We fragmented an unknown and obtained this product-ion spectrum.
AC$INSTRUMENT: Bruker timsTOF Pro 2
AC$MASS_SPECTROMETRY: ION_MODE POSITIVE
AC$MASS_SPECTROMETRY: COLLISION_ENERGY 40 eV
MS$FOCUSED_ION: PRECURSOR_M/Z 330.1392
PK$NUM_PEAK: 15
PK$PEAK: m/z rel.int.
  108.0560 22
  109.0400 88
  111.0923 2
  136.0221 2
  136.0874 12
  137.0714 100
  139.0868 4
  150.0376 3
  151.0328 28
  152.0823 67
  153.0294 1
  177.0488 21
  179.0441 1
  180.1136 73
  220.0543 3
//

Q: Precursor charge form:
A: [M+H]+
Q: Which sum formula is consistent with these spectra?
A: C16H19N5OS
Q: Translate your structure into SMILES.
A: CCn1nc(C)cc1C(=O)NCCNc1nc2ccccc2s1
Q: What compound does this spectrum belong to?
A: N-{2-[(1,3-benzothiazol-2-yl)amino]ethyl}-1-ethyl-3-methyl-1H-pyrazole-5-carboxamide
